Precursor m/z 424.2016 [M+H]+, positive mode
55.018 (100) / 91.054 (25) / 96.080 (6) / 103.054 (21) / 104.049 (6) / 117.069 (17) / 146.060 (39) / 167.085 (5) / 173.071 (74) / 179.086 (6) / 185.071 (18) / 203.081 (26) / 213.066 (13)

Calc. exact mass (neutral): 423.1947. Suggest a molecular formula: C27H25N3O2. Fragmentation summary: 173.071 C10H9N2O+, 91.054 C7H7+, 55.018 C3H3O+. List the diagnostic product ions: 91.054 = benzyl/tropylium. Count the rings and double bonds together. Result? 17. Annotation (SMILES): O=C(Cn1cnc(-c2ccccc2)cc1=O)NCCC(c1ccccc1)c1ccccc1. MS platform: Orbitrap ID-X. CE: 60% (normalized).
